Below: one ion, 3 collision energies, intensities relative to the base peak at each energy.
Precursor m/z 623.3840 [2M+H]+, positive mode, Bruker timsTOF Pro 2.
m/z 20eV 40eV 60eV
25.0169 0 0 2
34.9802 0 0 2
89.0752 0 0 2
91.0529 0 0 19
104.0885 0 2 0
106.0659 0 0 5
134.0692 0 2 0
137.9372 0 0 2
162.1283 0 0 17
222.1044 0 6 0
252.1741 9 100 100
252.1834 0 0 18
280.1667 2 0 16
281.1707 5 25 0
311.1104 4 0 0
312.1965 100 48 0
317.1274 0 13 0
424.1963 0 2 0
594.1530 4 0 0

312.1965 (C20H26NO2+) dominates at low energy and 252.1741 (C18H22N+) at high energy.
Fragments	312.1965 C20H26NO2+, 252.1741 C18H22N+, 162.1283 C11H16N+, 91.0529 C7H7+
Formula	C20H25NO2
Smiles	COC(C(=O)NCC(c1ccccc1)C(C)C)c1ccccc1
